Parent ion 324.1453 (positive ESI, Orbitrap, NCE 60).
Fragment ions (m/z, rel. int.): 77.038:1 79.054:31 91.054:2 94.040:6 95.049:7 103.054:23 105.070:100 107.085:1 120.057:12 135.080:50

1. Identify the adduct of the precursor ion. [M+H]+
2. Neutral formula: C17H17N5O2
3. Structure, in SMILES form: COc1ccccc1CCNC(=O)c1ccc(-n2cccn2)nn1
